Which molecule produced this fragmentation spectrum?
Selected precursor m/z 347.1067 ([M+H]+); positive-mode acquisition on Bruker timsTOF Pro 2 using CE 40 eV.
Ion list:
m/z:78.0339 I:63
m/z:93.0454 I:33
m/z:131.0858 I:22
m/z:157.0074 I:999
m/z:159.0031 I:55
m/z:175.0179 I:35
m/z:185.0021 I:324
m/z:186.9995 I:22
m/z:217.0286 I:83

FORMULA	C17H18N2O4S
SMILES	COC(=O)c1ccc(S(=O)(=O)NC2(c3ccccc3)CCC2)cn1
NAME	methyl 5-[(1-phenylcyclobutyl)sulfamoyl]pyridine-2-carboxylate
